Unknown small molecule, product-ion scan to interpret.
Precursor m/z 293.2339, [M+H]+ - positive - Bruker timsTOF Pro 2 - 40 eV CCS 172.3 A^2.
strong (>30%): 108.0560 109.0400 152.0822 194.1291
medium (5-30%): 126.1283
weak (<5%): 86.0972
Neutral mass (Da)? 292.2263
Composition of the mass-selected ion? C16H29N4O+
List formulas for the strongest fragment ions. 194.1291 C10H16N3O+; 152.0822 C7H10N3O+; 108.0560 C5H6N3+
Which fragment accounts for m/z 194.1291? C10H16N3O+
To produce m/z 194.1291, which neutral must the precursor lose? C6H13N
Which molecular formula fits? C16H28N4O
Rings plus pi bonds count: 5
List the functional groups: amide, tertiary amine, pyrazole
Identify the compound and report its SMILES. CCCN(CCN1CCCCCC1)C(=O)c1n[nH]cc1C
